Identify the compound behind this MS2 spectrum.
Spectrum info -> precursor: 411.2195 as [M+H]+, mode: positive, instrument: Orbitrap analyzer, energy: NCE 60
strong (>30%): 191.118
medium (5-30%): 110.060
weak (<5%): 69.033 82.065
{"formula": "C23H27FN4O2", "rdbe": "12", "class": "Pyridopyrimidines", "groups": "tertiary amine, benzene ring, piperidine, pyrimidine, aryl fluoride", "smiles": "n1c(C)c(CCN2CCC(c3noc4cc(F)ccc34)CC2)c(=O)n2c1CCCC2", "name": "risperidone"}
